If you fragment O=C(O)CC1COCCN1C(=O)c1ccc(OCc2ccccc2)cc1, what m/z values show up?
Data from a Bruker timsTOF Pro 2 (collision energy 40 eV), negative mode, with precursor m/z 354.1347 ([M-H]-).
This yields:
92.0268 144 C6H4O-
93.0345 46 C6H5O-
106.0426 232 C7H6O-
116.0718 36 C5H10NO2-
118.0296 27 C7H4NO-
120.0213 121 C7H4O2-
135.0322 212 C7H5NO2-
146.0607 45 C9H8NO-
148.0402 221 C8H6NO2-
160.0397 180 C9H6NO2-
161.0476 60
162.0562 999 C9H8NO2-
183.0809 28 C13H11O-
188.0714 28 C11H10NO2-
Collision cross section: 182.3
